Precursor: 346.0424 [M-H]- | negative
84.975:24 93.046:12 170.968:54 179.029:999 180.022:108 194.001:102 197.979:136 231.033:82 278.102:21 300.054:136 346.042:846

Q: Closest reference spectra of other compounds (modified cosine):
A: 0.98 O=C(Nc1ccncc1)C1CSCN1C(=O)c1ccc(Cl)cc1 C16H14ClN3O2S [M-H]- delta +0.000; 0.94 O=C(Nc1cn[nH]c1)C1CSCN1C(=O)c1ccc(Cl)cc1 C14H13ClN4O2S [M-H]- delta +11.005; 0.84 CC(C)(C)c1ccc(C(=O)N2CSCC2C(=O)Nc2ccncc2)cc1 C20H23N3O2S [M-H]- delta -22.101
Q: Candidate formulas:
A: C16H14ClN3O2S (+0.4 ppm), C17H6F5N3 (+4.3 ppm), C8H10ClF4N7O2 (-6.9 ppm), C18H12ClF2NO2 (-8.0 ppm); 106 CHNOPSFCl formulas within 10 ppm
Q: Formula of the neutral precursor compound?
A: C16H14ClN3O2S
Q: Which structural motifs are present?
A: amide, thioether, benzene ring, pyridine, aryl chloride
Q: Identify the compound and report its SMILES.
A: O=C(c1ccc(Cl)cc1)N1CSCC1C(=O)Nc1cccnc1
Q: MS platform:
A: Bruker timsTOF Pro 2
Q: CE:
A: 20 eV
Q: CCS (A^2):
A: 182.3
